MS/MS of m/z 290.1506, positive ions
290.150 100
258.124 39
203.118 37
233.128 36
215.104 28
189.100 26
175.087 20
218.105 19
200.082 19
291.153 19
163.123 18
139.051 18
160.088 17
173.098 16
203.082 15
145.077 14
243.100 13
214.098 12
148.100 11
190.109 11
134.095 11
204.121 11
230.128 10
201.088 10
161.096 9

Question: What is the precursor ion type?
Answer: [M+H]+
Question: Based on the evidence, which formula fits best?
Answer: C15H19N3O3
Question: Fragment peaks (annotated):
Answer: 258.124 C14H16N3O2+, 218.105 C12H14N2O2+, 203.118 C12H15N2O+, 189.100 C11H13N2O+, 175.087 C10H11N2O+
Question: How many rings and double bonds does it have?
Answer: 8
Question: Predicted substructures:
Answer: amide; methoxy; aniline nitrogen; benzene ring
Question: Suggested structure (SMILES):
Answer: COc1cc(C(=O)N(C)c2ccc(C)c(N(C)C)c2)on1
Question: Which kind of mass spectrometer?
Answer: Bruker timsTOF Pro 2
Question: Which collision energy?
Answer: 20/40/60 eV combined
Question: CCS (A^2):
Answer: 171.8
